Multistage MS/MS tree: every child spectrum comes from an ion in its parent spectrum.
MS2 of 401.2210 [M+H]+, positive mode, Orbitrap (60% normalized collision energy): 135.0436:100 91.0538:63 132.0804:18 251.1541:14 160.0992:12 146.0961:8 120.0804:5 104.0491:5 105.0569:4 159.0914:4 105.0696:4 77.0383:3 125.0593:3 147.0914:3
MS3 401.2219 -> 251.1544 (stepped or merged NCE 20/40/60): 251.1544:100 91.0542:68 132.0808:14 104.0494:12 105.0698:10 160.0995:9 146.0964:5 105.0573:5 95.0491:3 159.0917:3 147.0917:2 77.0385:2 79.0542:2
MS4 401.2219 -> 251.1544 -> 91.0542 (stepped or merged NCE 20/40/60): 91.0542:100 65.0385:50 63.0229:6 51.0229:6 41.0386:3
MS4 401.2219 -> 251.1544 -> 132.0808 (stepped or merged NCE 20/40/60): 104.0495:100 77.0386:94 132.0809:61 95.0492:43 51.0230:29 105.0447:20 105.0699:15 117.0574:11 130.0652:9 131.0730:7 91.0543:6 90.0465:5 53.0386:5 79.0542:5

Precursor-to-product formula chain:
C26H29N2O2+ -(C9H10O2)-> C17H19N2+ -(C10H12N2)-> C7H7+
C26H29N2O2+ -(C9H10O2)-> C17H19N2+ -(C8H9N)-> C9H10N+
Q: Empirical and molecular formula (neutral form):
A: C26H28N2O2
Q: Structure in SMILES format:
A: c1cccc(C(CC(=O)c2ccc(OC)cc2)N2CCN(c3ccccc3)CC2)c1
